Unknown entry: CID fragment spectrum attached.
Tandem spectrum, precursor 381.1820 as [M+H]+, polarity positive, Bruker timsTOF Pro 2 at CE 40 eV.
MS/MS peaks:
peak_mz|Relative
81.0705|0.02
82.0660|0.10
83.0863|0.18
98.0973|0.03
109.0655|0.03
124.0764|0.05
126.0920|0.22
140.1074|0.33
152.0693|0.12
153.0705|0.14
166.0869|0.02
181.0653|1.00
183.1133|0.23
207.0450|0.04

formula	C22H24N2O4
smiles	c1(-c2ccccc2C(=O)O)ccccc1C(=O)N1CCC(CC(=O)NC)CC1
